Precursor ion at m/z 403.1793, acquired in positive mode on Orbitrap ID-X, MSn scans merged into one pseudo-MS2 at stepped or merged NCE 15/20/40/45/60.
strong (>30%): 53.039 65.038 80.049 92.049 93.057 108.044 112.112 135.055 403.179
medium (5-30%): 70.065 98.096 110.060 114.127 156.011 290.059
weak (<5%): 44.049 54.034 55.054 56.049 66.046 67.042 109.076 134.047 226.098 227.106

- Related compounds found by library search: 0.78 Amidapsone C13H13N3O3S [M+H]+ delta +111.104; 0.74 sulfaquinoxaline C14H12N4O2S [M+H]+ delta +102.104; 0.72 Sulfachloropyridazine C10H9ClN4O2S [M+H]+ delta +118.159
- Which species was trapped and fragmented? [M+H]+
- Empirical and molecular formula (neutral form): C20H26N4O3S
- Assign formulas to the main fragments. 135.055 C7H7N2O+; 93.057 C6H7N+; 92.049 C6H6N+; 80.049 C5H6N+; 65.038 C5H5+
- What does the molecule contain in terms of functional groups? sulfonamide, urea, benzene ring, pyridine, piperidine
- Structure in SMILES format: CC1CC(C)CN(S(=O)(=O)c2ccc(NC(=O)NCc3cccnc3)cc2)C1
